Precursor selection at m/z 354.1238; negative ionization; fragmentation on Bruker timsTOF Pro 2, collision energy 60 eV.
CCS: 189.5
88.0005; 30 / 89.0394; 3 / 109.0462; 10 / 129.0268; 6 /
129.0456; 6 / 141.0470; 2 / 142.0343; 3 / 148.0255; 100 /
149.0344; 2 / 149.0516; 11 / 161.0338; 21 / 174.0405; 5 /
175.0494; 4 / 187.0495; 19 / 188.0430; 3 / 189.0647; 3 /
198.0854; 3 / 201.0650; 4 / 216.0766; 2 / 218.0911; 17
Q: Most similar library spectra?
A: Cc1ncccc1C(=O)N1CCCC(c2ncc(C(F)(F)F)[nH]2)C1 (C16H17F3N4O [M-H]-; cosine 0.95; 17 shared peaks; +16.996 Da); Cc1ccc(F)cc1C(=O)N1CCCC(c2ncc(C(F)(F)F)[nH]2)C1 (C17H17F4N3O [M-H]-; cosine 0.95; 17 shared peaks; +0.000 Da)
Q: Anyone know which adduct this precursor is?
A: [M-H]-
Q: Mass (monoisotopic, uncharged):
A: 355.1308
Q: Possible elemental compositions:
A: C17H17F4N3O (+0.8 ppm), C13H26ClN3O4S (-6.1 ppm), C14H26FNO4S2 (+6.6 ppm); 72 CHNOPSFCl formulas within 10 ppm
Q: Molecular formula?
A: C17H17F4N3O
Q: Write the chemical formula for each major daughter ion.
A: 218.0911 C9H11F3N3-, 175.0494 C7H6F3N2-, 174.0405 C7H5F3N2-, 149.0516 C8H6FN2-, 148.0255 C5H3F3N2-, 129.0456 C8H5N2-, 129.0268 C5H3F2N2-, 109.0462 C7H6F-
Q: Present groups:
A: amide; benzene ring; piperidine; imidazole; trifluoromethyl; aryl fluoride
Q: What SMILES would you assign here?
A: Cc1ccc(C(=O)N2CCCC(c3ncc(C(F)(F)F)[nH]3)C2)cc1F
Q: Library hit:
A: 1-(3-fluoro-4-methylbenzoyl)-3-[5-(trifluoromethyl)-1H-imidazol-2-yl]piperidine
